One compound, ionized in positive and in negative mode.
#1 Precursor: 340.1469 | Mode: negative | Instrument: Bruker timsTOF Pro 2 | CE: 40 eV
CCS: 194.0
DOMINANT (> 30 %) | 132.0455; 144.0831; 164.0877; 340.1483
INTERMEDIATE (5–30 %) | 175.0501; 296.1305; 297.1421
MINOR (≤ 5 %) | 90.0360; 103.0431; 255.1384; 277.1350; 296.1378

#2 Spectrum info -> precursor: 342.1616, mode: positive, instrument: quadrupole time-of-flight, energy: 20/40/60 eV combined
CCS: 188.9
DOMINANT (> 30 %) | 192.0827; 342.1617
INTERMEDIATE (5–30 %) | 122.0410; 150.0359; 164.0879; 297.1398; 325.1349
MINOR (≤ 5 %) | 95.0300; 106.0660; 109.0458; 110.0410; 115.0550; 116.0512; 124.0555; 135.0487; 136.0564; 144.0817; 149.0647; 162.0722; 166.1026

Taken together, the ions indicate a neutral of 341.1542 from 340.1469 as [M-H]-; 341.1543 from 342.1616 as [M+H]+.
formula: C19H20FN3O2
fragments: from the [M+H]+ precursor, 325.1349 C19H18FN2O2+; 192.0827 C11H11FNO+; 164.0879 C10H11FN+; 150.0359 C8H5FNO+; 122.0410 C7H5FN+
smiles: NC(=O)Cc1ccc(NC(=O)c2ccc(N3CCCC3)c(F)c2)cc1
name: N-[4-(carbamoylmethyl)phenyl]-3-fluoro-4-(pyrrolidin-1-yl)benzamide
